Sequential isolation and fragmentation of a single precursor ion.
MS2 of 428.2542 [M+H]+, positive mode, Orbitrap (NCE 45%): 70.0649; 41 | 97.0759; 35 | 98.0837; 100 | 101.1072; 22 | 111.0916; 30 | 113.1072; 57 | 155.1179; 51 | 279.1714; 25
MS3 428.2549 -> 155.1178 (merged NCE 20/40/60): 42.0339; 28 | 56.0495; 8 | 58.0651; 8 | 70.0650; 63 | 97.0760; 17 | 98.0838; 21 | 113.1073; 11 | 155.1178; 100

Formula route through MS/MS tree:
C24H34N3O4+ -(C16H19NO3)-> C8H15N2O+
- Formula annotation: C24H33N3O4
- Any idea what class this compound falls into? Benzenoids > Phenol ethers > Anisoles
- SMILES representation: COc1ccccc1OCC(O)CN1CCN(CC(=O)Nc2c(C)cccc2C)CC1
- What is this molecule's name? ranolazine
